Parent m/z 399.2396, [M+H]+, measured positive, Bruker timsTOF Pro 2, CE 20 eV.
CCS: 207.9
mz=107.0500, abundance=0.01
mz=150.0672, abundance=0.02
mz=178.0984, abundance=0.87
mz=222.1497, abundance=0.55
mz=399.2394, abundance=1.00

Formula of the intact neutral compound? C22H30N4O3. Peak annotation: 222.1497 C13H20NO2+, 178.0984 C9H12N3O+. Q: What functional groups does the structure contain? phenol, alcohol, urea, benzene ring, pyrazole. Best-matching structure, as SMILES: Cn1nc(C2CCC2)cc1NC(=O)N(Cc1cccc(O)c1)C1CCC(O)CC1.
